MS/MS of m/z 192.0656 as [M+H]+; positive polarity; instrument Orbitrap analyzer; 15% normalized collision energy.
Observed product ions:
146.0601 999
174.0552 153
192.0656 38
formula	C10H9NO3
precursor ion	C10H10NO3+
fragments	174.0552 C10H8NO2+, 146.0601 C9H8NO+
rdbe	7
smiles	O=C(O)CC1C(=O)Nc2ccccc21
name	Oxindole-3-acetic acid
